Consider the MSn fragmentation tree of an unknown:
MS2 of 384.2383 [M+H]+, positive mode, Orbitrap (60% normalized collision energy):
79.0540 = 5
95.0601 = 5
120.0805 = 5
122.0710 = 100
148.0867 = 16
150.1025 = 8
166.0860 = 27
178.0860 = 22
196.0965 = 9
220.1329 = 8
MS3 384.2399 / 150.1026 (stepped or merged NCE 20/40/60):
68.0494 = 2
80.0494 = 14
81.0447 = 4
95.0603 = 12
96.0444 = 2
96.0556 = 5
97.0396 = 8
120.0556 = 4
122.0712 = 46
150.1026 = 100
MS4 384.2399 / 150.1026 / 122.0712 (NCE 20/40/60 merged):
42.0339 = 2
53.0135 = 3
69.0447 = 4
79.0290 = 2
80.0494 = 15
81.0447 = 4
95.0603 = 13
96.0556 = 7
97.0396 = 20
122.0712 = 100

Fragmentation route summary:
C21H30N5O2+, minus C13H18N2O2 gives C8H12N3+, minus C2H4 gives C6H8N3+
Top-ranked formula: C21H29N5O2
Which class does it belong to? Organoheterocyclic compounds > Diazinanes > Piperazines
What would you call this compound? Tandospirone
Give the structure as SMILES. O=C1C2C3CCC(C3)C2C(=O)N1CCCCN1CCN(c2ncccn2)CC1
